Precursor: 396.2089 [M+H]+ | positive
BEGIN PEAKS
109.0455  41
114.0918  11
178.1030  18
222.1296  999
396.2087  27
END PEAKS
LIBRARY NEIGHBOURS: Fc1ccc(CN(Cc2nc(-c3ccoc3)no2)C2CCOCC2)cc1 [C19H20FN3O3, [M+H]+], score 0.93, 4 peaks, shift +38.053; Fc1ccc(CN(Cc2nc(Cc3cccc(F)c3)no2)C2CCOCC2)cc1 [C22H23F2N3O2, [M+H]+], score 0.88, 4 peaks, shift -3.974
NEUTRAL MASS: 395.2009
CANDIDATE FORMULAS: C23H26FN3O2 (+1.8 ppm), C13H27F2N9OS (-2.8 ppm), C13H24F3N9O2 (+2.8 ppm), C12H26FN9O5 (-6.2 ppm), C17H31F2N3O3S (-9.6 ppm); 64 CHNOPSFCl formulas within 10 ppm
FORMULA: C23H26FN3O2
DIAGNOSTIC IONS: 109.0455 = fluorobenzyl
SMILES: c1(CN(Cc2ccc(F)cc2)C2CCOCC2)nc(Cc2ccccc2C)no1
INSTRUMENT: Bruker timsTOF Pro 2
COLLISION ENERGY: 20 eV
CCS: 191.9
